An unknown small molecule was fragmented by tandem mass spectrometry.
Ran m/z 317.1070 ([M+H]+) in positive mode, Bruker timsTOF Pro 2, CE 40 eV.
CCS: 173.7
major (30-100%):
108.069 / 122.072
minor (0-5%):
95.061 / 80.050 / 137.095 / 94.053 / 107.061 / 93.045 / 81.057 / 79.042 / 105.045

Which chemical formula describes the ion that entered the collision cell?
C15H17N4O2S+
From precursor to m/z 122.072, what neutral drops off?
C9H9NO2S
Give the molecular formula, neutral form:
C15H16N4O2S
Compute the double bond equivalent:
10
Give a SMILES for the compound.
c1(C#N)ccc(S(=O)(=O)Nc2cnccc2N(C)C)c(C)c1
Chemical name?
4-cyano-N-[4-(dimethylamino)pyridin-3-yl]-2-methylbenzene-1-sulfonamide
